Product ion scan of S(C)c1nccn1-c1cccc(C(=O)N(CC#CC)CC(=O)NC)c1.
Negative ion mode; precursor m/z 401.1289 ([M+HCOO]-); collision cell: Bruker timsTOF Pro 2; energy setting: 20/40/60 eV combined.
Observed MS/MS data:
M/Z I annotation
355.1231 100 C18H19N4O2S-
303.0921 13 C14H15N4O2S-
298.1023 44 C16H16N3OS-
280.0904 5 C16H14N3S-
272.0539 9
272.0470 14
268.0550 5 C14H10N3OS-
246.0722 12 C12H12N3OS-
246.0663 5
234.1059 3 C12H16N3S-
214.0524 2
189.0480 38 C10H9N2S-
169.0397 5
165.0668 15 C8H9N2O2-
137.0722 12 C7H9N2O-
113.0169 65 C4H5N2S-
112.0270 3 C4H4N2O2-
108.0443 5 C6H6NO-
97.9938 36
